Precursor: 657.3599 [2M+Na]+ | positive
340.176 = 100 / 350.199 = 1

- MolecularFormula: C16H23N5O2
- Instrument: Bruker timsTOF Pro 2
- Energy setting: 40 eV
- Collision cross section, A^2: 249.2
